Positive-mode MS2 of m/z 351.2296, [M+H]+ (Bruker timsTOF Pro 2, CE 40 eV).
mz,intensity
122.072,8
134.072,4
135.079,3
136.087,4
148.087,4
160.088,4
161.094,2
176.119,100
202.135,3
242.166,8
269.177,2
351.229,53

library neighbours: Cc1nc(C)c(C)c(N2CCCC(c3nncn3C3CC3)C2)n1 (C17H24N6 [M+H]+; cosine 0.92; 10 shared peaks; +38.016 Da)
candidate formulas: C20H26N6 (+1.2 ppm), C16H34N2O4S (-4.6 ppm), C14H28F2N6O2 (-5.3 ppm), C13H31N6O3P (+8.0 ppm); 27 CHNOPSFCl formulas within 10 ppm
formula: C20H26N6
fragments: 242.166 C15H20N3+; 176.119 C10H14N3+; 148.087 C8H10N3+; 134.072 C7H8N3+; 122.072 C6H8N3+
smiles: c1nnc(C2CCCN(c3nc(C4CC4)nc4c3CCC4)C2)n1C1CC1
